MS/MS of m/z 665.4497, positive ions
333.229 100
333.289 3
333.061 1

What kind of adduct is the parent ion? [2M+H]+
What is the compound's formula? C18H28N4O2
Major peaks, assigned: 333.229 C18H29N4O2+
Instrument: Bruker timsTOF Pro 2
CE: 20 eV
CCS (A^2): 258.6
